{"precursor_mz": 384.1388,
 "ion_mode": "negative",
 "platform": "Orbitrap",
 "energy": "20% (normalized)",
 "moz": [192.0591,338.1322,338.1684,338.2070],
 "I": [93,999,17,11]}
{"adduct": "[M+HCOO]-", "neutral_mass": "339.1405", "candidate_formulas": "C19H21N3OS (+0.2 ppm), C11H22F5N3OS (+0.7 ppm), C18H23ClFNO2 (+1.4 ppm), C10H21N5O8 (+4.7 ppm); 24 CHNOPSFCl formulas within 5 ppm", "formula": "C19H21N3OS", "fragments": "338.1322 C19H20N3OS-; 192.0591 C9H10N3S-", "smiles": "CCC(C(=O)NCCc1ncc(-c2cccs2)[nH]1)c1ccccc1"}
